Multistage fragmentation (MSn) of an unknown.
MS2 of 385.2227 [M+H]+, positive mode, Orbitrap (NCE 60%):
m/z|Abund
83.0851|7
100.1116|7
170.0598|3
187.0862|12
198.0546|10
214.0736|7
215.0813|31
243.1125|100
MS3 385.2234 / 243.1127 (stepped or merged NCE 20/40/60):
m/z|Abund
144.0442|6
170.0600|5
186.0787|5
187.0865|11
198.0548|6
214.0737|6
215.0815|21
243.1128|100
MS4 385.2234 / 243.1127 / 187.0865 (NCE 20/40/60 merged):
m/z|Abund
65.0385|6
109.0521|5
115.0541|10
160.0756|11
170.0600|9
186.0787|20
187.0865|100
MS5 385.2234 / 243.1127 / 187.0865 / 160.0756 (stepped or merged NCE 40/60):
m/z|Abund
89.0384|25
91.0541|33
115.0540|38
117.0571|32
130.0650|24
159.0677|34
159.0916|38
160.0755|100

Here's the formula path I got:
C21H29N4O3+, minus C7H14N2O gives C14H15N2O2+, minus C3H4O gives C11H11N2O+, minus CHN gives C10H10NO+
What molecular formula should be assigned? C21H28N4O3
What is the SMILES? c1cc(=O)n(CCNC(=O)NC2CCCCC2)nc1-c1ccc(OCC)cc1
